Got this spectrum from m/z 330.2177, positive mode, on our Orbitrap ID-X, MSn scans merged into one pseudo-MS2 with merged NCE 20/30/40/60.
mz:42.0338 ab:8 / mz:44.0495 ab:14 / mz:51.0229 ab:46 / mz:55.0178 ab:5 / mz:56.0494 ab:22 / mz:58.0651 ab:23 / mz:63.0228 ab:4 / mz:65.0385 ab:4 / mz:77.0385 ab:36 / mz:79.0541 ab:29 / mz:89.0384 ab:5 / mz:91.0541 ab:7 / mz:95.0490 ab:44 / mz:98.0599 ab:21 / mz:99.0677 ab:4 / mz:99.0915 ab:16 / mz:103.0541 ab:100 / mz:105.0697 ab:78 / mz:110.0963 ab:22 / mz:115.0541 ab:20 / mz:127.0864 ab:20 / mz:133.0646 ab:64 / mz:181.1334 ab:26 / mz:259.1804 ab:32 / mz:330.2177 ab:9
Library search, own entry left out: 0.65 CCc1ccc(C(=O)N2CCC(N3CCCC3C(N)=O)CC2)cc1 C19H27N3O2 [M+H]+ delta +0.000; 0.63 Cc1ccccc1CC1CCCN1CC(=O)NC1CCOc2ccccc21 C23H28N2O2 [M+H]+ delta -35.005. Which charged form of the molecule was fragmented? [M+H]+. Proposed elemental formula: C19H27N3O2. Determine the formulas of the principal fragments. 133.0646 C9H9O+; 105.0697 C8H9+; 103.0541 C8H7+. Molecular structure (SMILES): c1(CC)ccccc1C(=O)NC1CCN(C2CCN(C)C2=O)CC1.
